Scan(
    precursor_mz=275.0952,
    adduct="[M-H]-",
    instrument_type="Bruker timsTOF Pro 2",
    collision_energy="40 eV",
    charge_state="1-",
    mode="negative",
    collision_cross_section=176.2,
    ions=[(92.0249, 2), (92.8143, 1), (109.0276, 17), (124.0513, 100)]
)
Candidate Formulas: C13H13FN4O2 (+0.8 ppm), C8H16N6O3S (+7.3 ppm), C13H22ClO2P (-7.7 ppm), C11H12F4N4 (+9.7 ppm); 29 CHNOPSFCl formulas within 10 ppm
Formula: C13H13FN4O2
Fragments: 124.0513 C5H6N3O-
Smiles: COc1nccc(NC(=O)NCc2cccc(F)c2)n1
